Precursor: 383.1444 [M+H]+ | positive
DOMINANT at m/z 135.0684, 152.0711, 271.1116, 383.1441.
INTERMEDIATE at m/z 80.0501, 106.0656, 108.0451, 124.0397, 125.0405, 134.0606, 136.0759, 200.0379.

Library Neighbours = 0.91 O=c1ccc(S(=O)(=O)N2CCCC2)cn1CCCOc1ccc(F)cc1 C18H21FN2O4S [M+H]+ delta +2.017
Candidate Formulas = C18H23FN2O4S (+2.3 ppm), C15H24F6O2S (-7.8 ppm), C14H19FN8O2S (+9.3 ppm); 124 CHNOPSFCl formulas within 10 ppm
Formula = C18H23FN2O4S
Fragments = 271.1116 C12H19N2O3S+; 200.0379 C8H10NO3S+; 152.0711 C8H10NO2+; 136.0759 C8H10NO+; 135.0684 C8H9NO+
Smiles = CCN(CC)S(=O)(=O)c1ccc(=O)n(CCCOc2ccc(F)cc2)c1
Instrument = Bruker timsTOF Pro 2
Collision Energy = stepped 20/40/60 eV
Ccs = 192.6
